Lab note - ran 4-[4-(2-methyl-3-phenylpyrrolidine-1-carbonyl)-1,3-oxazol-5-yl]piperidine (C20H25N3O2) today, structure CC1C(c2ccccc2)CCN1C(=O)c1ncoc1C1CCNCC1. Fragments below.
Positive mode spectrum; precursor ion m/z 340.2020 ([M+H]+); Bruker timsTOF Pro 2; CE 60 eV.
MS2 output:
77.0394 ... 21.2 [C6H5+]
79.0551 ... 22.3 [C6H7+]
91.0547 ... 34.0 [C7H7+]
105.0703 ... 20.6 [C8H9+]
106.0657 ... 100.0 [C7H8N+]
107.0499 ... 15.2 [C7H7O+]
115.0547 ... 20.0 [C9H7+]
116.0498 ... 20.6 [C8H6N+]
117.0575 ... 23.8 [C8H7N+]
117.0701 ... 38.7 [C9H9+]
130.0781 ... 19.7 [C10H10+]
133.0762 ... 22.0 [C8H9N2+]
134.0606 ... 47.5 [C8H8NO+]
145.1018 ... 15.1 [C11H13+]
161.0718 ... 37.5 [C9H9N2O+]
179.0819 ... 16.0 [C9H11N2O2+]
